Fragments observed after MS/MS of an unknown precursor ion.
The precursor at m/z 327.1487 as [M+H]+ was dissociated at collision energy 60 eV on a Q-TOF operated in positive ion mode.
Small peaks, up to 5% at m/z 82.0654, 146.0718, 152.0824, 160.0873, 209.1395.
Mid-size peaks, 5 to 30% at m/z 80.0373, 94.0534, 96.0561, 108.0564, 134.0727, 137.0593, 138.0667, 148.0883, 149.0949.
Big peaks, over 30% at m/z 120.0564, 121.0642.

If [M+H]+ is correct, the neutral compound is 327.1487 - 1.0073 = 326.1414 Da.
For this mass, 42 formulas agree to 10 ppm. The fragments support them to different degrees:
C12H16F2N8O -0.3 ppm, 100%
C14H22N4O3S +0.5 ppm, 100%
C14H20ClFN6 -2.4 ppm, 100%
The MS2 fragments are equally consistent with C14H22N4O3S and with C12H16F2N8O; C14H22N4O3S is the formula (+0.5 ppm, RDBE 6).
Interpreting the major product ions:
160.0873 C9H10N3+, loss of C5H13NO3S
148.0883 C8H10N3+, loss of C6H13NO3S
146.0718 C8H8N3+, loss of C6H15NO3S
138.0667 C6H8N3O+, loss of C8H15NO2S
134.0727 C7H8N3+, loss of C7H15NO3S
120.0564 C6H6N3+, loss of C8H17NO3S
108.0564 C5H6N3+, loss of C9H17NO3S
96.0561 C4H6N3+, loss of C10H17NO3S
80.0373 C4H4N2+, loss of C10H19N2O3S
Putative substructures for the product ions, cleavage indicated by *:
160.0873 *CC1CC(*)CN1c1ccncn1
148.0883 *C1CC(*)N(c2ccncn2)C1
146.0718 *C1CC(*)N(c2ccncn2)C1
108.0564 *CN(*)c1ccncn1
The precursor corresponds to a C14H22N4O3S species with structure COC1CC(CNS(=O)(=O)CC2CC2)N(c2ccncn2)C1.
